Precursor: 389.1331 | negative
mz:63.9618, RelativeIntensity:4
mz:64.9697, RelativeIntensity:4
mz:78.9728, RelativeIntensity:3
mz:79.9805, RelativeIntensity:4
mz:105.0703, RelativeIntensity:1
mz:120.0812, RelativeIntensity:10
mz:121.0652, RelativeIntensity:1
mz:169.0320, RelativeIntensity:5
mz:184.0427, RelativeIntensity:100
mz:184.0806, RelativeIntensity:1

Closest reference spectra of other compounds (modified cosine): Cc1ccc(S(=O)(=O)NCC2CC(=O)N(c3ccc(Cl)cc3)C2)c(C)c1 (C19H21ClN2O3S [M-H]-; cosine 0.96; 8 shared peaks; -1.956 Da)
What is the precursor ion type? [M-H]-
Formulas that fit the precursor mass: C14H24FN6O2PS (+0.2 ppm), C20H26ClF3S (+2.0 ppm), C20H23FN2O3S (-2.5 ppm), C16H25ClFN4O2P (+4.1 ppm), C22H27ClO2S (-4.2 ppm); 72 CHNOPSFCl formulas within 5 ppm
Determine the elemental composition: C20H23FN2O3S
Which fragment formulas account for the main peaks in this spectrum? 120.0812 C8H10N-, 79.9805 H2NO2S-, 64.9697 HO2S-, 63.9618 O2S-
Enter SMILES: Cc1ccc(S(=O)(=O)NCC2CC(=O)N(Cc3ccc(F)cc3)C2)c(C)c1
Which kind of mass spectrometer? Orbitrap ID-X
CE: NCE 60%
